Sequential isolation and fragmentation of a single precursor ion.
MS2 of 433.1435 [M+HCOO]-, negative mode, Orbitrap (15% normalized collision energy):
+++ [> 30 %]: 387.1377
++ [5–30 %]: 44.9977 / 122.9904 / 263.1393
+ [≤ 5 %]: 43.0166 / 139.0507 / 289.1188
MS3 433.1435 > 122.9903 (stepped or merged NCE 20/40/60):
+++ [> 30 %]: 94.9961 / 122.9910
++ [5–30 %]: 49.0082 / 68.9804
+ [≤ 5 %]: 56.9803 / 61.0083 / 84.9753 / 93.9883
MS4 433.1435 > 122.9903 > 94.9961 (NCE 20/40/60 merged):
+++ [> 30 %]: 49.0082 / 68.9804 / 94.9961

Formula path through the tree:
C21H25N2O6S- -(C15H22N2O5)-> C6H3OS- -(CO)-> C5H3S-
1. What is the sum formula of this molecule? C20H24N2O4S
2. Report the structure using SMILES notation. COc1ccc(C(O)CNC(=O)C2CCCN2C(=O)Cc2cccs2)cc1
